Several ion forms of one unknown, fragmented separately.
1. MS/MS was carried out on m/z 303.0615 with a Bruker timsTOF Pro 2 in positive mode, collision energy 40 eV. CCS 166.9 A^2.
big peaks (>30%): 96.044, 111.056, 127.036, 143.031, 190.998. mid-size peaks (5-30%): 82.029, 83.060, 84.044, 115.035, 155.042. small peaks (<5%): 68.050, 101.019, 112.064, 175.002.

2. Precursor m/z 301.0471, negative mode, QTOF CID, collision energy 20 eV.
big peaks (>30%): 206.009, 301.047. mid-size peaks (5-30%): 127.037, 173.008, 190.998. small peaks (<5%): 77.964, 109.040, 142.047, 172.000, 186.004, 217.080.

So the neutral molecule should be 302.0542 from 303.0615 as [M+H]+, 302.0544 from 301.0471 as [M-H]-.
{"formula": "C12H12F2N2O3S", "fragments": "from the [M-H]- precursor, 206.009 C7H6F2NO2S-, 190.998 C7H5F2O2S-, 173.008 C7H6FO2S-, 127.037 C7H5F2-", "smiles": "Cc1cc(CNS(=O)(=O)c2cc(F)c(C)cc2F)on1"}
